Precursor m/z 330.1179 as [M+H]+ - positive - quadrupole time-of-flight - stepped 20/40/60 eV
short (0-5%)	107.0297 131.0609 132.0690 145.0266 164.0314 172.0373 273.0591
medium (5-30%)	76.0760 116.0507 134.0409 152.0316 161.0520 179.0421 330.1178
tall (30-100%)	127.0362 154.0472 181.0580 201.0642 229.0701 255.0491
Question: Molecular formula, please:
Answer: C13H14F3N5O2
Question: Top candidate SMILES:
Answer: CC(CO)NC(=O)Nc1cn(-c2ccccc2C(F)(F)F)nn1
